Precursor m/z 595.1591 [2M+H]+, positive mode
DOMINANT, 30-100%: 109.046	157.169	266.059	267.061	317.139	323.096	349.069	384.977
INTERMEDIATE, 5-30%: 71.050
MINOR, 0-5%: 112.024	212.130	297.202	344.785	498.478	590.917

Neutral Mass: 297.0768
Formula: C14H16ClNO4
Precursor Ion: C28H33Cl2N2O8+
Fragments: 71.050 C4H7O+
Smiles: COC(=O)c1cc(Cl)cc(C)c1NC(=O)C1CCCO1
Instrument: Bruker timsTOF Pro 2
Collision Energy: 20/40/60 eV combined
Ccs: 235.1
